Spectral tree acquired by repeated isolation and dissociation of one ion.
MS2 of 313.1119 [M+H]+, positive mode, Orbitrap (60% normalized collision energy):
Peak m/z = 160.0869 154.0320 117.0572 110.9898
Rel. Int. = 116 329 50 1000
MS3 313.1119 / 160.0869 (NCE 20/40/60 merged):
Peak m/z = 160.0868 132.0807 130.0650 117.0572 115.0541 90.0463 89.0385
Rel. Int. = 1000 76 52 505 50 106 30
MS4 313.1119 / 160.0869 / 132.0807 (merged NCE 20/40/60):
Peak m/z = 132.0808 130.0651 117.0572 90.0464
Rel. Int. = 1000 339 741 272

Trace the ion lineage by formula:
C16H17N4OS+, minus C7H7NOS gives C9H10N3+, minus N2 gives C9H10N+
Q: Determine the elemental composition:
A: C16H16N4OS
Q: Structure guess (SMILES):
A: Cc1cc(-c2cccnc2)nn1CCNC(=O)c1ccsc1
